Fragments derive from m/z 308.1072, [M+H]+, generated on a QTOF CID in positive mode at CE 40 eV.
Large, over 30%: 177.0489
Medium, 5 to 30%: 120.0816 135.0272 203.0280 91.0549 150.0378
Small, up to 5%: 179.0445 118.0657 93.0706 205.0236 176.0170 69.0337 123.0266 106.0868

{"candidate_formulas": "C9H20F2NO6P (+1.0 ppm), C14H17N3O3S (+2.8 ppm), C9H21ClF2N3O2P (-9.4 ppm); 47 CHNOPSFCl formulas within 10 ppm", "formula": "C14H17N3O3S", "rdbe": "8", "groups": "alcohol, urea, benzene ring, thiazole", "name": "3-(1,3-dihydroxy-2-methylpropan-2-yl)-1-(5-phenyl-1,3-thiazol-2-yl)urea", "smiles": "CC(CO)(CO)NC(=O)Nc1ncc(-c2ccccc2)s1"}
